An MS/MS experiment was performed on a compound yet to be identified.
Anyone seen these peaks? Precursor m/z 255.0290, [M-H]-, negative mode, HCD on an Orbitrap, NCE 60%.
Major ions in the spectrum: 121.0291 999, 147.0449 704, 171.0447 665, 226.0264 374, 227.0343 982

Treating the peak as [M-H]- leaves a neutral of 255.0290 + 1.0073 = 256.0363 Da.
5 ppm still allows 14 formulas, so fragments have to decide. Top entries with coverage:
C12H10F2O2S -2.7 ppm, 100%
C14H8O5 -3.5 ppm, 100%
C6H10ClFN4O4 -4.6 ppm, 100%
Fragment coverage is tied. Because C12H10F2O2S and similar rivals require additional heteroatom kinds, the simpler C14H8O5 is chosen (-3.5 ppm; RDBE 11).
Observed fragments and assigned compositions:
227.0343 C13H7O4-, loss of carbon monoxide (CO)
226.0264 C13H6O4-, loss of CHO
121.0291 C7H5O2-, loss of C7H2O3
Identify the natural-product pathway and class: Polyketides > Polycyclic aromatic polyketides > Anthraquinones and anthrones
Family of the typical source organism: Rubiaceae
Identity: Purpurin, C14H8O5, structure O=C1c2ccccc2C(=O)c2c(O)c(O)cc(O)c21.
